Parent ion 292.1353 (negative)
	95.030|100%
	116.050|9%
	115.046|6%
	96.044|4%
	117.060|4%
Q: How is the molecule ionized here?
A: [M-H]-
Q: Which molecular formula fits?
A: C16H20FNO3
Q: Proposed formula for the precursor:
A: C16H19FNO3-
Q: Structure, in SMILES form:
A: CCc1ccc(F)cc1C(=O)N1CCCCC1CC(=O)O
Q: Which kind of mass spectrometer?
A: Bruker timsTOF Pro 2
Q: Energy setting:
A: 60 eV
Q: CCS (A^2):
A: 171.1
